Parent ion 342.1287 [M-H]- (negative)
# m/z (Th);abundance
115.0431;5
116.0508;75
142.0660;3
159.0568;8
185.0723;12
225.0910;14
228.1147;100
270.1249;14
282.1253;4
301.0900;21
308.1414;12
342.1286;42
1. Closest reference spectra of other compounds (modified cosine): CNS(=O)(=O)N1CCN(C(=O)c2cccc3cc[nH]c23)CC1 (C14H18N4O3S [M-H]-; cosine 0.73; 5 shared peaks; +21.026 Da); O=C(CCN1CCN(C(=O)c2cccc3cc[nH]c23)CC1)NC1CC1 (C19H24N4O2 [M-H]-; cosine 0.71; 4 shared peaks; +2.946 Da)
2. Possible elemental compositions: C9H23FN7O2PS (+1.2 ppm), C18H21N3O2S (+1.5 ppm), C9H22ClN7O5 (-3.3 ppm), C12H26ClN3O4S (+7.9 ppm); 60 CHNOPSFCl formulas within 10 ppm
3. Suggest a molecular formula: C18H21N3O2S
4. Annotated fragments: 301.0900 C15H15N3O2S-, 228.1147 C13H14N3O-, 116.0508 C8H6N-
5. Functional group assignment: amide; thioether; benzene ring; indole; piperazine
6. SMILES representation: C=CCSCC(=O)N1CCN(C(=O)c2cc3ccccc3[nH]2)CC1
7. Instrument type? Bruker timsTOF Pro 2
8. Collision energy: stepped 20/40/60 eV
9. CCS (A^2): 189.4
